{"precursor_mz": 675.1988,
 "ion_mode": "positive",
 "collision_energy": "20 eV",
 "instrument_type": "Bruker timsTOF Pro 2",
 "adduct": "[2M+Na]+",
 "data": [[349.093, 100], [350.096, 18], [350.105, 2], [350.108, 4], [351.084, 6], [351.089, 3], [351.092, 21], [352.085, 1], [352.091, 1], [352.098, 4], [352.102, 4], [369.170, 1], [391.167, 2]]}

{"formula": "C15H19ClN2O4"}
